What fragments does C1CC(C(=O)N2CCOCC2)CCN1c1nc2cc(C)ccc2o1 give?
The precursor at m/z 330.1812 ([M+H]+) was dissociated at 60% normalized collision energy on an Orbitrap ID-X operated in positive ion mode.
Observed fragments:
```
55.0542|2 "C4H7+"
67.0541|5 "C5H7+"
70.0286|10 "C3H4NO+"
88.0755|7 "C4H10NO+"
114.0548|6 "C5H8NO2+"
148.0629|5 "C8H8N2O+"
161.0707|100 "C9H9N2O+"
182.1174|8 "C10H16NO2+"
187.0864|27 "C11H11N2O+"
215.1178|17 "C13H15N2O+"
243.1125|3 "C14H15N2O2+"
```
